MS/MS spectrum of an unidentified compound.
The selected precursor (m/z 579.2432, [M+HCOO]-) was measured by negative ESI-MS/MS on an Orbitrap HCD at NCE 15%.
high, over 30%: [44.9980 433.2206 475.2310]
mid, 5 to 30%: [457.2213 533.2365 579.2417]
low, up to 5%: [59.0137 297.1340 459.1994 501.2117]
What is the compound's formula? C28H38O10. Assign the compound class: Steroid lactones. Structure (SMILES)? C=C1CC2C3(C)C(O)CC(=O)C(C)(C)C3C(O)C(OC(C)=O)C2(C)C2C(=O)OC(C)(C(=O)OC)C(=O)C12C.
